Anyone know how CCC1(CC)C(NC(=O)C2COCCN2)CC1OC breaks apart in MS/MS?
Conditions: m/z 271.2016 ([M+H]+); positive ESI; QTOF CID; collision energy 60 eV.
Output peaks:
67.0556 3 C5H7+
68.0503 2 C4H6N+
79.0548 10 C6H7+
81.0711 9 C6H9+
86.0608 100 C4H8NO+
91.0561 2 C7H7+
107.0841 3 C8H11+
